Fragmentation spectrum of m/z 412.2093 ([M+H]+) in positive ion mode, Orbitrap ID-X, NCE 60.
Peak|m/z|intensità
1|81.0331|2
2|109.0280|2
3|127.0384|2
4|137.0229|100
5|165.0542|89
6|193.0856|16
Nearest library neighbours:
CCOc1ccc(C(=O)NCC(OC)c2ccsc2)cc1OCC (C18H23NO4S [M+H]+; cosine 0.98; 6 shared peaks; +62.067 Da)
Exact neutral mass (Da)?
411.2019
Candidate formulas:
C20H30F5NS (+0.3 ppm), C20H25N7O3 (+0.3 ppm), C17H31F6NOS (-2.5 ppm); 39 CHNOPSFCl formulas within 5 ppm
Suggest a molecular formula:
C20H25N7O3
Q: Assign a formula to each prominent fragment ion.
193.0856 C11H13O3+, 165.0542 C9H9O3+
Compound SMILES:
CCOc1ccc(C(=O)N2CCN(c3ncnc4c3nnn4C)CC2)cc1OCC
